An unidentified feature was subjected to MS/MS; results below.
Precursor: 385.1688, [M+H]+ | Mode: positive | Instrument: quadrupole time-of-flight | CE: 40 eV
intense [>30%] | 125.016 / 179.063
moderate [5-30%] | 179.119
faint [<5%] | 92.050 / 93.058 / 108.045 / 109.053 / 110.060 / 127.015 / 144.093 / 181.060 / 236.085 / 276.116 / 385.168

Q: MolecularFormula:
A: C22H25ClN2O2
Q: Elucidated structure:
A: O=C(N1CCC(OCc2ccncc2)C1)C1(c2cccc(Cl)c2)CCCC1
